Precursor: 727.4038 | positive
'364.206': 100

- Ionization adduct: [2M+H]+
- Neutral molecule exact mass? 363.1980
- Molecular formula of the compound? C19H29N3O2S
- Which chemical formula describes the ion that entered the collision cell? C38H59N6O4S2+
- Instrument: Bruker timsTOF Pro 2
- CE: 20 eV
- Collision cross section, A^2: 285.8
